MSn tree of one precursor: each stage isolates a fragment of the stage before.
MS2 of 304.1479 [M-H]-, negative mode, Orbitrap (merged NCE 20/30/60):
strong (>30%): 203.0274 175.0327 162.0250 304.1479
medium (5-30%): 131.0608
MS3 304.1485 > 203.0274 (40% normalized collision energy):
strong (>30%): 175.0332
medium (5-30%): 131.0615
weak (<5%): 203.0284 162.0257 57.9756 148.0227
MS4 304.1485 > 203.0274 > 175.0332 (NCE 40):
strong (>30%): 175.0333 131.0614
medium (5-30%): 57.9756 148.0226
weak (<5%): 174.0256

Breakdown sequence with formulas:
C16H22N3OS- -(C6H15N)-> C10H7N2OS- -(CO)-> C9H7N2S-
FORMULA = C16H23N3OS
SMILES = c1(SCC(=O)N(C(C)C)C(C)C)nc2ccc(C)cc2[nH]1
